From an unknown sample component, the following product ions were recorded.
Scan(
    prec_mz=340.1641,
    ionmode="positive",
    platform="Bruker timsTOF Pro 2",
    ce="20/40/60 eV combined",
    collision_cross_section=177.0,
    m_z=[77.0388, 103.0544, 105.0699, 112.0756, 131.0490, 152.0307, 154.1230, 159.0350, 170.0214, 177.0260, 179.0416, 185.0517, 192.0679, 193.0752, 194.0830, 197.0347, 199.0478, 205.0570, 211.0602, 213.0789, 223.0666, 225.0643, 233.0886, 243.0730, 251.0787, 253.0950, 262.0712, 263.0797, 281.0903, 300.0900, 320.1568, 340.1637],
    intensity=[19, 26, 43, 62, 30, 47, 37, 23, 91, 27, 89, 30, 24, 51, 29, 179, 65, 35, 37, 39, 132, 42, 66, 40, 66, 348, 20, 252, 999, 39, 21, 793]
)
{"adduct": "[M+H]+", "neutral_mass": "339.1558", "precursor_ion": "C17H21F3N3O+", "formula": "C17H20F3N3O", "rdbe": "8", "groups": "amide; aniline nitrogen; nitrile; benzene ring; piperidine; trifluoromethyl", "name": "1-[4-cyano-2-(trifluoromethyl)phenyl]-N-(propan-2-yl)piperidine-4-carboxamide", "smiles": "C1CN(c2ccc(C#N)cc2C(F)(F)F)CCC1C(=O)NC(C)C"}
